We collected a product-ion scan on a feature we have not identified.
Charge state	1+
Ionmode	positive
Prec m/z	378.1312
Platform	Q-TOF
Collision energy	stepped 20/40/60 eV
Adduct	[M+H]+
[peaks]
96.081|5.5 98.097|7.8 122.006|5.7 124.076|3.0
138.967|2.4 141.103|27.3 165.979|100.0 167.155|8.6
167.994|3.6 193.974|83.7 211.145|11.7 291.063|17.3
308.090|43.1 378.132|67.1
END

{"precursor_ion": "C18H24N3O2S2+", "fragments": "308.090 C14H18N3OS2+; 291.063 C14H15N2OS2+; 211.145 C11H19N2O2+; 193.974 C8H4NOS2+; 167.155 C10H19N2+; 165.979 C7H4NS2+; 141.103 C7H13N2O+; 98.097 C6H12N+", "formula": "C18H23N3O2S2", "groups": "amide, piperidine, thiophene, thiazole", "name": "N-({1-[2-(thiophen-3-yl)-1,3-thiazole-5-carbonyl]piperidin-3-yl}methyl)butanamide", "smiles": "CCCC(=O)NCC1CCCN(C(=O)c2cnc(-c3ccsc3)s2)C1"}
